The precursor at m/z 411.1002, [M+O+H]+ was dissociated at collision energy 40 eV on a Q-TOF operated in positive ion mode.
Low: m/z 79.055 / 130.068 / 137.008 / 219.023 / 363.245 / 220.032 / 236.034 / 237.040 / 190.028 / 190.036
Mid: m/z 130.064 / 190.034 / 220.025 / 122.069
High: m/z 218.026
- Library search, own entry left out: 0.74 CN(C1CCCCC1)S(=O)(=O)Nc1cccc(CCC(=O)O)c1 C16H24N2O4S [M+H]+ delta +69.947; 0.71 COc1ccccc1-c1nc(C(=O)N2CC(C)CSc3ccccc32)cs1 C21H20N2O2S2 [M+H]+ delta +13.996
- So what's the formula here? C21H18N2O4S
- Fragment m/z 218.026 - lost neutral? C10H11NO3
- Structure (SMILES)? O=C(c1csc(-c2ccccc2OC)n1)N1Cc2ccccc2CC1C(=O)O
